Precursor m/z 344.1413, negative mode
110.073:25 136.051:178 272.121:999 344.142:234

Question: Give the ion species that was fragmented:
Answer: [M-H]-
Question: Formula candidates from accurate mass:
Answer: C18H20FN3O3 (-0.8 ppm), C11H25F2N5OS2 (+5.0 ppm), C17H25ClFNO3 (-6.2 ppm), C18H20F5N (-8.7 ppm), C13H26F3N3S2 (-10.0 ppm); 60 CHNOPSFCl formulas within 10 ppm
Question: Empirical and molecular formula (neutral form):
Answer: C18H20FN3O3
Question: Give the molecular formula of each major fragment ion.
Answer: 272.121 C15H15FN3O-; 136.051 C6H6N3O-
Question: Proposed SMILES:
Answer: Cc1nn(CCC(=O)O)c(C)c1NC(=O)C1CCc2cc(F)ccc21
Question: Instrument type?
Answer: Bruker timsTOF Pro 2
Question: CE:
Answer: stepped 20/40/60 eV
Question: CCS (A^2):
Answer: 179.9
